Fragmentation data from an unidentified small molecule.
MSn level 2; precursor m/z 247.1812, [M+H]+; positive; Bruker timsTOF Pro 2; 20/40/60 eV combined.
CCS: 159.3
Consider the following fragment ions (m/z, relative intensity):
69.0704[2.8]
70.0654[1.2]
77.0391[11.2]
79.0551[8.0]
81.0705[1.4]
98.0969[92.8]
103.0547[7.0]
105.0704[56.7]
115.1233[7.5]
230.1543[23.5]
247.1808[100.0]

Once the [M+H]+ adduct is accounted for, M = 247.1812 - 1.0073 = 246.1739 Da.
5 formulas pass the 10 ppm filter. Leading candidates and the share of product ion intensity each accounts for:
C12H23FN2O2 -1.8 ppm, 65%
C15H22N2O +2.9 ppm, 100%
C13H27O2P -3.8 ppm, 2%
C14H27ClO -4.5 ppm, 1%
C8H19FN8 +9.2 ppm, 65%
Note: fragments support C15H22N2O best. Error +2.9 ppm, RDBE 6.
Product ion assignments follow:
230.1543 C15H20NO+, loss of ammonia (H3N)
115.1233 C6H15N2+, loss of C9H8O
105.0704 C8H9+, loss of C7H14N2O
103.0547 C8H7+, loss of C7H16N2O
98.0969 C6H12N+, loss of C9H11NO
79.0551 C6H7+, loss of C9H16N2O
77.0391 C6H5+, loss of C9H18N2O; phenyl
Fragment-to-structure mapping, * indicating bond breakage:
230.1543 *CCC(C)C(C*)NC(=O)Cc1cccc(C)c1
115.1233 *NC1CNCCC1C
105.0704 *Cc1cccc(C)c1
103.0547 *Cc1cccc(C)c1
Identity: 2-(3-methylphenyl)-N-(4-methylpiperidin-3-yl)acetamide, C15H22N2O, structure Cc1cccc(CC(=O)NC2CNCCC2C)c1.
